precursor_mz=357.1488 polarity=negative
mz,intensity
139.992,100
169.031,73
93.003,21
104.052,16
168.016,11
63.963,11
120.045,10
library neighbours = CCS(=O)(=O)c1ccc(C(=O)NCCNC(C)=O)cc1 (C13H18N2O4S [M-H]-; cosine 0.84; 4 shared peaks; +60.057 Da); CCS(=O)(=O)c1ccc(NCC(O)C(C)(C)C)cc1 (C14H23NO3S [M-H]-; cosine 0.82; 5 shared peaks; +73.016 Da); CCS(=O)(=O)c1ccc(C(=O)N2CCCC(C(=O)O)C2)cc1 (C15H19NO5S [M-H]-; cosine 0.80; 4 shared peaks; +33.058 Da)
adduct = [M+HCOO]-
formula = C15H24N2O3S
precursor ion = C16H25N2O5S-
fragments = 139.992 C6H4O2S-, 104.052 C7H6N-, 93.003 C2H5O2S-, 63.963 O2S-
smiles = CC(C)(C)NC(=O)CN(C)c1ccc(S(=O)(=O)CC)cc1
name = N-tert-butyl-2-{[4-(ethanesulfonyl)phenyl](methyl)amino}acetamide
instrument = Bruker timsTOF Pro 2
collision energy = 60 eV
ccs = 189.9
